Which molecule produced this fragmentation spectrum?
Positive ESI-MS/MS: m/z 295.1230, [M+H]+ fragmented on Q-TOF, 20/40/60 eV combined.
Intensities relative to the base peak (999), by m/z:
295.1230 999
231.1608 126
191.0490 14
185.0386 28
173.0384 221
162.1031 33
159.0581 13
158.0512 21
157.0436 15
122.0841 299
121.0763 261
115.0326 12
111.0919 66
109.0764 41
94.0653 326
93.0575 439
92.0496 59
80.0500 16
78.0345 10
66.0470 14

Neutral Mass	294.1150
Precursor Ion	C13H19N4O2S+
Fragments	173.0384 C6H9N2O2S+; 122.0841 C7H10N2+; 121.0763 C7H9N2+; 94.0653 C6H8N+; 93.0575 C6H7N+
Formula	C13H18N4O2S
Rdbe	7
Groups	sulfonamide, pyridine, imidazole
Smiles	CCn1cc(S(=O)(=O)N(C)c2cccc(C)n2)nc1C
